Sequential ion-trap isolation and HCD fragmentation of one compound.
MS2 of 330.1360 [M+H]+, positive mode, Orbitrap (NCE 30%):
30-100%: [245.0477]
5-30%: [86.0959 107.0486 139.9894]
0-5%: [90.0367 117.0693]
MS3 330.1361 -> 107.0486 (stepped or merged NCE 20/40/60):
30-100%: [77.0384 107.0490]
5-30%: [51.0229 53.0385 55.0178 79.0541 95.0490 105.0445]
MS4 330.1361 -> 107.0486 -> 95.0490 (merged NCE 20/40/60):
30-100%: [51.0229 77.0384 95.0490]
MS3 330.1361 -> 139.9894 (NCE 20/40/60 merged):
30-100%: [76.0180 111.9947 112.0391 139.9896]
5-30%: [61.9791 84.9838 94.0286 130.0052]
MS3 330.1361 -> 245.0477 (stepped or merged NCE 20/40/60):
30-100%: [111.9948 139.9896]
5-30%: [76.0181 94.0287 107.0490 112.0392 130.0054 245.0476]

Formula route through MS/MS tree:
C18H21ClN3O+ -(C12H18N2)-> C6H3ClNO+
C18H21ClN3O+ -(C5H11N)-> C13H10ClN2O+
FORMULA: C18H20ClN3O
SMILES: O=C(Nc1ccc(CN2CCCCC2)cc1)c1cccnc1Cl
